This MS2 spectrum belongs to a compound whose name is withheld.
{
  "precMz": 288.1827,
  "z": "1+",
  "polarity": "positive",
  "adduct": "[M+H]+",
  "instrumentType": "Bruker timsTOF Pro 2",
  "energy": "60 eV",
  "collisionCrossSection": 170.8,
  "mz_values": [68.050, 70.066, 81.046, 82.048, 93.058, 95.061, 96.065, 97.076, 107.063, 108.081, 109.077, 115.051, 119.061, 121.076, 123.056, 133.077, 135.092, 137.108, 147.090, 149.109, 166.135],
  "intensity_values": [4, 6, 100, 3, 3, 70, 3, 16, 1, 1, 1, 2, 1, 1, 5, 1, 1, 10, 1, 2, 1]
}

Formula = C15H21N5O
Smiles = C1(c2cc(C)n[nH]2)CCCN(C(=O)CCc2c[nH]cn2)C1
